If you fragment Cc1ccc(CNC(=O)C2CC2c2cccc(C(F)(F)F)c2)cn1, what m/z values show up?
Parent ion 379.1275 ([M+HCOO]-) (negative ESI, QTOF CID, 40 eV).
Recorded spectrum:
92.0508 4
119.0607 4
121.0763 3
125.0401 7
145.0442 5
147.0556 3
159.0426 100
185.0581 26
187.0868 7
198.0235 3
198.0300 11
211.0383 5
213.0540 3
333.1210 24
